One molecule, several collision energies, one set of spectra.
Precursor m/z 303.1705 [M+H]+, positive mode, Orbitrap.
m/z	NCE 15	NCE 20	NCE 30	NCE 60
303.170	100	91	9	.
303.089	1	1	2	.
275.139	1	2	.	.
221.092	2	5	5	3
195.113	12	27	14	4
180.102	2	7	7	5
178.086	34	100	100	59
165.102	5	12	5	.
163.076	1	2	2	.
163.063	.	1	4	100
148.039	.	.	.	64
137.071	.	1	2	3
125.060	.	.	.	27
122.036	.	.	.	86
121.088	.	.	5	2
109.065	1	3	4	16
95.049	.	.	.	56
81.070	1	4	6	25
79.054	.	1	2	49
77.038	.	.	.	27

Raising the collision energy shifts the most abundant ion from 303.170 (C17H23N2O3+) to 163.063 (C9H9NO2+).
Fragments: 195.113 C10H15N2O2+, 178.086 C10H12NO2+, 165.102 C9H13N2O+, 163.063 C9H9NO2+, 125.060 C7H9O2+, 122.036 C7H6O2+, 109.065 C7H9O+, 95.049 C6H7O+
Formula: C17H22N2O3
Smiles: c1cc(C(C)=NNC(=O)C2CC23CCC3)c(OC)cc1OC
